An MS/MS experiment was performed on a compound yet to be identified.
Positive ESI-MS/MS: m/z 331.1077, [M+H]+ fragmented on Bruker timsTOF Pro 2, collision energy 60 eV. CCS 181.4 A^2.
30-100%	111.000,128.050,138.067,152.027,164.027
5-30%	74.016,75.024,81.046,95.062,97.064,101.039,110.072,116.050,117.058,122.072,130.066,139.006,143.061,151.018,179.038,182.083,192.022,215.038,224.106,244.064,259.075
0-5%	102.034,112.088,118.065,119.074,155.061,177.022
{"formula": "C15H15ClN6O", "smiles": "c1ccc(-n2nnc(C(=O)Nc3cc(C)nn3C)c2C)c(Cl)c1"}
